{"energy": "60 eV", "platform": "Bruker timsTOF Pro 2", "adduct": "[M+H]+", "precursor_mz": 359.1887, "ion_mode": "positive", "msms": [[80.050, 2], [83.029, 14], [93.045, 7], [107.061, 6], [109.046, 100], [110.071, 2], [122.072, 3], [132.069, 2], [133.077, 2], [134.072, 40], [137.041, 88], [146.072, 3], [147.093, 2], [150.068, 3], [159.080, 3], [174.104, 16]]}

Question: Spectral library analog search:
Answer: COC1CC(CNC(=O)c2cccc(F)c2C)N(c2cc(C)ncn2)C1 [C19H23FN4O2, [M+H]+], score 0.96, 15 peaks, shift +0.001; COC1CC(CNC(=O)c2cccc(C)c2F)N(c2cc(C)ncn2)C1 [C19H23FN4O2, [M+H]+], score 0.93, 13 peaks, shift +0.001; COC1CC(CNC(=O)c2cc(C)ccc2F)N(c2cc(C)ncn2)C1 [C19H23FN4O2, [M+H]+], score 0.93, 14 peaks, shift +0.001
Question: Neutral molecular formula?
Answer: C19H23FN4O2
Question: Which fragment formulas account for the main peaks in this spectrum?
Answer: 137.041 C8H6FO+, 109.046 C7H6F+, 107.061 C6H7N2+, 93.045 C5H5N2+
Question: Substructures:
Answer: amide; methoxy; benzene ring; pyrrolidine; pyrimidine; aryl fluoride
Question: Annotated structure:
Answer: C(NC(=O)c1ccc(F)c(C)c1)C1CC(OC)CN1c1cc(C)ncn1
